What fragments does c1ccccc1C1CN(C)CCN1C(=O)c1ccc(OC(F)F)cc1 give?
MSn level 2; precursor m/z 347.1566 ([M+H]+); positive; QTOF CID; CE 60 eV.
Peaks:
Large, >30%	171.0258 [C8H5F2O2+] 121.0291 [C7H5O2+]
Medium, 5-30%	93.0343
Small, <5%	214.0679 [C10H10F2NO2+] 164.0714 [C9H10NO2+] 119.0735 [C8H9N+] 95.0299
